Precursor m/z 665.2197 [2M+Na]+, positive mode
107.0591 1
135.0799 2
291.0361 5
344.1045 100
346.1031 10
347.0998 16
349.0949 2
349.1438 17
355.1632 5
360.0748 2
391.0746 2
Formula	C15H19N3O3S
Smiles	CCCc1nnc(NS(=O)(=O)c2cccc3c2CCCC3)o1
Instrument	Bruker timsTOF Pro 2
Collision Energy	20/40/60 eV combined
Ccs	261.7
